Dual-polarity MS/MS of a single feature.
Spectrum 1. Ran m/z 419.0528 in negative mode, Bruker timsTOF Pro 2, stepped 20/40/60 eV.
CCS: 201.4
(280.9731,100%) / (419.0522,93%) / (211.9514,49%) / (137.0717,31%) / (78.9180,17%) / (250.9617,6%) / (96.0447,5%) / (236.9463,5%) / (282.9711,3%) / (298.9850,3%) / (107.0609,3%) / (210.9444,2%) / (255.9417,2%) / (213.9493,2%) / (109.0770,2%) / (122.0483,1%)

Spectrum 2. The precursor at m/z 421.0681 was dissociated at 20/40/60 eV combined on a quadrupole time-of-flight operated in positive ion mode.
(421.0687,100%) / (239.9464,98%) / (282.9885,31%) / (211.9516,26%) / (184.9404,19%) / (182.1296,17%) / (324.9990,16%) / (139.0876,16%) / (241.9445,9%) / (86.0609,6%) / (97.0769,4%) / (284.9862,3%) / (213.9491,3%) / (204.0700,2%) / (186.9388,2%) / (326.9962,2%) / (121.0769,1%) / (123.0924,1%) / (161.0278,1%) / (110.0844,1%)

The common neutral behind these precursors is 420.0601 from 419.0528 as [M-H]-; 420.0608 from 421.0681 as [M+H]+.
Q: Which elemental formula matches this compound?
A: C18H18BrFN4O2
Q: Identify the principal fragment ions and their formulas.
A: from the [M+H]+ precursor, 324.9990 C13H11BrFN2O2+; 282.9885 C11H9BrFN2O+; 239.9464 C9H4BrFNO+; 211.9516 C8H4BrFN+; 86.0609 C4H8NO+
Q: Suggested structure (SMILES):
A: C1CN(C(=O)c2cc3c(F)cc(Br)cc3[nH]2)C(c2c(C)n[nH]c2C)CO1
